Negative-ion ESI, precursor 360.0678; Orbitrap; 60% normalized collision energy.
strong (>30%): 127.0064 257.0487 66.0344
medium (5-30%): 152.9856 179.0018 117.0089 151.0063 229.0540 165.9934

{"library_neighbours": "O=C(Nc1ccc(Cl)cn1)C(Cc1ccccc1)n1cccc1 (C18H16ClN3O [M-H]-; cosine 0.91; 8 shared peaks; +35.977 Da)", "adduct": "[M+Cl]-", "neutral_mass": "325.0982", "formula": "C18H16ClN3O", "fragments": "257.0487 C14H10ClN2O-, 229.0540 C13H10ClN2-, 179.0018 C8H4ClN2O-, 152.9856 C6H2ClN2O-, 151.0063 C7H4ClN2-, 127.0064 C5H4ClN2-, 117.0089 C6HN2O-, 66.0344 C4H4N-", "groups": "amide, benzene ring, pyridine, aryl chloride", "smiles": "O=C(Nc1ccc(Cl)nc1)C(Cc1ccccc1)n1cccc1"}
